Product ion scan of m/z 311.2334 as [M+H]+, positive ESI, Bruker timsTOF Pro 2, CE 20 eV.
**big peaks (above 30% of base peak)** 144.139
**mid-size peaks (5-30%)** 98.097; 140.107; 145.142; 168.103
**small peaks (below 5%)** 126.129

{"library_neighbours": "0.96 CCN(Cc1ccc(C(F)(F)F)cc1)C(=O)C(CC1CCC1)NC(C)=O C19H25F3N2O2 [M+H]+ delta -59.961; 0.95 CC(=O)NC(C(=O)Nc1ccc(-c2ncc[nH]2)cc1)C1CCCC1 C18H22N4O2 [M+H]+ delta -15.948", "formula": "C17H30N2O3", "smiles": "CCCC1(CO)CCN(C(=O)C2(NC(C)=O)CCCCC2)C1"}
